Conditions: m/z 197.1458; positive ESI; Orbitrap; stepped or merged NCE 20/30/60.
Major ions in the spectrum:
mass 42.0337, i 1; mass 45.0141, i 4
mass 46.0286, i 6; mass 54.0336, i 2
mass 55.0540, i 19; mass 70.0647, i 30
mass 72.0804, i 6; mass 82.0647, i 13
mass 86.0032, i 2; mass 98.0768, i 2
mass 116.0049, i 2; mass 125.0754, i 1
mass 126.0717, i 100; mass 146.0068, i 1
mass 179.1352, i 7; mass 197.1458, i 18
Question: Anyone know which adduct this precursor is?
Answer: [M+H-H2O]+
Question: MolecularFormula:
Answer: C9H19BN2O3
Question: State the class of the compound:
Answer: Carboxylic acids and derivatives / Amino acids, peptides, and analogues
Question: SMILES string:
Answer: CC(C)C(N)C(=O)N1CCCC1B(O)O
Question: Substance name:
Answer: Talabostat
